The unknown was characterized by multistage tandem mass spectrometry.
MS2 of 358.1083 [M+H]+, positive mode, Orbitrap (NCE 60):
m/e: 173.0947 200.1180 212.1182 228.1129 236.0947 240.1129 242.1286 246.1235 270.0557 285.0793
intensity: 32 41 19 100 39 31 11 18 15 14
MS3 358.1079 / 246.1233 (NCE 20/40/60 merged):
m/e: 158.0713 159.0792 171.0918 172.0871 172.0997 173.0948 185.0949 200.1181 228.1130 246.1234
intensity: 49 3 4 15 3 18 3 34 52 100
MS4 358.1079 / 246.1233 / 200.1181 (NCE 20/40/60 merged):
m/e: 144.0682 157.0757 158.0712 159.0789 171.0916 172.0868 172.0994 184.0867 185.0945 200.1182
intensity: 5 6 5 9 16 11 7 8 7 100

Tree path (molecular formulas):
C16H22Cl2N3O2+, minus C3H6Cl2 gives C13H16N3O2+, minus CH2O2 gives C12H14N3+
- Neutral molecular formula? C16H21Cl2N3O2
- Structure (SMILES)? ClCCN(CCCl)c1ccc2c(c1)nc(CCCC(=O)O)n2C
- Proper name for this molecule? Bendamustine
